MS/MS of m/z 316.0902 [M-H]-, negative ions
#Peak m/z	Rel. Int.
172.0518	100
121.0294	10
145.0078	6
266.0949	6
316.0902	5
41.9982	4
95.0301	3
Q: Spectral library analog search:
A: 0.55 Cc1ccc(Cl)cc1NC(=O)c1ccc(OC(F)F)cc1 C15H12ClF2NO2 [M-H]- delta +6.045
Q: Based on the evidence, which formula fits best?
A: C16H13F2N3O2
Q: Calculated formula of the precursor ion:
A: C16H12F2N3O2-
Q: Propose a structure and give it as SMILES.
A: C(F)(F)Oc1cccc(C(=O)Nc2ccc3c(C)[nH]nc3c2)c1
Q: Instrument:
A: Orbitrap ID-X
Q: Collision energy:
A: 45% (normalized)
